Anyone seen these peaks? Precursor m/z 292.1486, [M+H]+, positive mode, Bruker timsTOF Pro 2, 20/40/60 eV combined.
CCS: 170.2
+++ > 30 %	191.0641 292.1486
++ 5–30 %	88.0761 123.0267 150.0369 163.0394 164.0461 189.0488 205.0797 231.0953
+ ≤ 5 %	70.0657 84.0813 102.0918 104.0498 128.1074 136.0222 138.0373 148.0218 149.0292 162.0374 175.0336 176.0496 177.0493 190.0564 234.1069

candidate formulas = C12H22FN3O2S (-1.2 ppm), C15H21N3OS (+2.7 ppm), C11H21N3O6 (-5.9 ppm), C9H21ClF3N5 (-8.4 ppm); 21 CHNOPSFCl formulas within 10 ppm
formula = C15H21N3OS
smiles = Cc1cccc2sc(N3CCN(CCO)C(C)C3)nc12
